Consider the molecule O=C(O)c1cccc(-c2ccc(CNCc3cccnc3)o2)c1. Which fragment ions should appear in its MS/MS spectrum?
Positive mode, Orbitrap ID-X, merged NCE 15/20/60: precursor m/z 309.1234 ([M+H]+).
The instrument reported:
309.1232	54	C18H17N2O3+
291.1130	15	C18H15N2O2+
216.0656	41	C12H10NO3+
201.0545	100	C12H9O3+
183.0441	4	C12H7O2+
157.0647	4	C11H9O+
155.0605	5
155.0486	3	C11H7O+
149.0233	3
145.0647	6	C10H9O+
129.0698	11	C10H9+
128.0620	20	C10H8+
117.0698	4	C9H9+
94.0650	53	C6H8N+
93.0572	4	C6H7N+
92.0494	4	C6H6N+
67.0541	3
